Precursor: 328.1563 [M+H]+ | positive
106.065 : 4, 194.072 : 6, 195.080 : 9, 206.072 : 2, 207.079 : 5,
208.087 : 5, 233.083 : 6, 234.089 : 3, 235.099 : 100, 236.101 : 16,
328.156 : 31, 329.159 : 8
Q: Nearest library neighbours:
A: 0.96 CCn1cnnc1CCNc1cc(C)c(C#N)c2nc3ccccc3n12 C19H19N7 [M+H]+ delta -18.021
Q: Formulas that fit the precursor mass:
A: C20H17N5 (+1.9 ppm), C14H24F3NO2S (+3.2 ppm), C15H23FN3O2P (-6.6 ppm); 35 CHNOPSFCl formulas within 10 ppm
Q: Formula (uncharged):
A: C20H17N5
Q: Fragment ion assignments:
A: 235.099 C14H11N4+; 233.083 C14H9N4+; 195.080 C12H9N3+
Q: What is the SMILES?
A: Cc1cc(NCCc2ccccn2)n2c(nc3ccccc32)c1C#N
Q: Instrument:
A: Bruker timsTOF Pro 2
Q: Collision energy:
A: stepped 20/40/60 eV
Q: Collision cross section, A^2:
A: 178.3
